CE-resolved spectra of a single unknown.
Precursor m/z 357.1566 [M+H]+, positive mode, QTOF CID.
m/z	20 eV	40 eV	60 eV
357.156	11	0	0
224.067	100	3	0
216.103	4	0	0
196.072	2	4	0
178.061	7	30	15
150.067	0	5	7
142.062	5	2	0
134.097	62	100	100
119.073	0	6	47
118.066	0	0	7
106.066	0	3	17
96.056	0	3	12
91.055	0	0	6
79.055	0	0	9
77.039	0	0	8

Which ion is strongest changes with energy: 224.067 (C9H10N3O4+) at the low end, 134.097 (C9H12N+) at the high end.
Question: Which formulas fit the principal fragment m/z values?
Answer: 224.067 C9H10N3O4+; 178.061 C8H8N3O2+; 134.097 C9H12N+; 119.073 C8H9N+; 106.066 C7H8N+; 96.056 C4H6N3+
Question: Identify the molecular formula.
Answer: C18H20N4O4
Question: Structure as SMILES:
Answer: CCc1ccc(N2CC(C(=O)Nc3ccn(CC(=O)O)n3)CC2=O)cc1
